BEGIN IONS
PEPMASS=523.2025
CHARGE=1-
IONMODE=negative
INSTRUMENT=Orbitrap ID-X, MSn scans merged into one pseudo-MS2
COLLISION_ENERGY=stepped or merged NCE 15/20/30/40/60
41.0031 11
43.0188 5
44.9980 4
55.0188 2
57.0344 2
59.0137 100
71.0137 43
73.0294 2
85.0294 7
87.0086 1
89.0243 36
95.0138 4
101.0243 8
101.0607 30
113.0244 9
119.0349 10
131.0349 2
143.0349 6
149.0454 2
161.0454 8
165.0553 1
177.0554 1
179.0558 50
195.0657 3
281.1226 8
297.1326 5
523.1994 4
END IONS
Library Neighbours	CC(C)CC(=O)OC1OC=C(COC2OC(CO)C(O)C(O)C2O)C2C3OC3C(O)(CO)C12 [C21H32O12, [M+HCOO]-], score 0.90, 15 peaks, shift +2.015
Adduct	[M+HCOO]-
Candidate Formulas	C15H35N4O11P (+0.6 ppm), C21H34O12 (-1.5 ppm), C11H28F6N10O2S (+4.5 ppm); 130 CHNOPSFCl formulas within 5 ppm
Formula	C21H34O12
Fragments	179.0558 C6H11O6-; 71.0137 C3H3O2-; 59.0137 C2H3O2-
Diagnostic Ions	113.0244 = hexuronic-acid or hexose ring fragment; 59.0137 = acetate or sugar cross-ring ion
Rdbe	5
Class	Lipids and lipid-like molecules > Prenol lipids > Terpene glycosides
Np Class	Terpenoids; Monoterpenoids
Name	Kanokoside B
Smiles	CC(C)CC(=O)OC1OC=C(COC2OC(CO)C(O)C(O)C2O)C2CC(O)C(O)(CO)C12
Reported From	Viburnum suspensum, Viburnum tinus
